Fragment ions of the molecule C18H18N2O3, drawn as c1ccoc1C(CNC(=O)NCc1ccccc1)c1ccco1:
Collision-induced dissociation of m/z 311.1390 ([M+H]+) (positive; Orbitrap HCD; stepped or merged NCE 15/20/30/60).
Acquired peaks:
strong (>30%): 161.060 [C10H9O2+]
medium (5-30%): 82.065 [C5H8N+] 91.054 [C7H7+] 93.033 [C6H5O+] 105.070 [C8H9+] 110.060 [C6H8NO+] 115.054 [C9H7+] 133.065 [C9H9O+] 149.060 [C9H9O2+] 151.086 [C8H11N2O+] 178.086 [C10H12NO2+] 311.136
